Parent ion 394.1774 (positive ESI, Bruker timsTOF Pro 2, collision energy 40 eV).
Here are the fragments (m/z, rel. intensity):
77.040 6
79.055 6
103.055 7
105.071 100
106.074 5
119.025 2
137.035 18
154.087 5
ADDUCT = [M+H]+
FORMULA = C22H23N3O4
SMILES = O=C(Nc1ccc(OCCc2ccccc2)nc1)N1CCOC(c2ccco2)C1
